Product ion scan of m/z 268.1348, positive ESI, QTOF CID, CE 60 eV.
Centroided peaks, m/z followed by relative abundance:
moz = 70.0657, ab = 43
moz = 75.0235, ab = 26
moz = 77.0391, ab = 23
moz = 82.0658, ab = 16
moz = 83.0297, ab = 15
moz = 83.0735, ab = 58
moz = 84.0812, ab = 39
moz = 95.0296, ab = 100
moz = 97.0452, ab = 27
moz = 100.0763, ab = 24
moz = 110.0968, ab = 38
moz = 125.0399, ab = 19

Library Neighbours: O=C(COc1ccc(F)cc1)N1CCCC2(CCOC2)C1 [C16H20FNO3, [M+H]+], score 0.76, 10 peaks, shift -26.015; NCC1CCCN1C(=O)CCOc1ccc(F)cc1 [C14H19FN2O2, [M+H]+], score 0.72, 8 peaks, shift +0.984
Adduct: [M+H]+
Neutral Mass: 267.1271
Formula: C14H18FNO3
Rdbe: 6
Smiles: O=C(O)C1CCCN1CCCOc1ccc(F)cc1
